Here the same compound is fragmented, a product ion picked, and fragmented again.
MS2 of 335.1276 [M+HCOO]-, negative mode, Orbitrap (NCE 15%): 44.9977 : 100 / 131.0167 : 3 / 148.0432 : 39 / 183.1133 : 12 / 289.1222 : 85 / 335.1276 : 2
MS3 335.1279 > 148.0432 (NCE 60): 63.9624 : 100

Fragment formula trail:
C13H23N2O6S- -(C8H13NO4)-> C5H10NO2S-
- Suggest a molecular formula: C12H22N2O4S
- Which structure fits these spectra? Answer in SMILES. COC1(CNC(=O)N2CCS(=O)(=O)CC2C)CCC1
